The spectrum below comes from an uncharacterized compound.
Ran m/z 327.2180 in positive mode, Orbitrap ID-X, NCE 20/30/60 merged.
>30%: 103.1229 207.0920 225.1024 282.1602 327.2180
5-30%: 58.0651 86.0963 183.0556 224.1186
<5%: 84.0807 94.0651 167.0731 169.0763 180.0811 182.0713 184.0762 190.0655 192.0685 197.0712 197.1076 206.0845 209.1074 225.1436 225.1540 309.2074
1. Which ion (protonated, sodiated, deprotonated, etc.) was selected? [M+H]+
2. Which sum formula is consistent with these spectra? C19H26N4O
3. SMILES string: CN(C)CCCNC(=O)c1ccccc1-c1n[nH]c2c1CCCC2
